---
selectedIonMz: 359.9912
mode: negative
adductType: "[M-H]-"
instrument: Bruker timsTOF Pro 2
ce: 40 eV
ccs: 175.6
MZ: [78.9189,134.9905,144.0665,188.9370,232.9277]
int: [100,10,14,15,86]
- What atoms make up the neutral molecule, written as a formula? C13H16BrNO4S
- Deduced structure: O=C(O)CC1CN(C(=O)CCc2cc(Br)cs2)CCO1
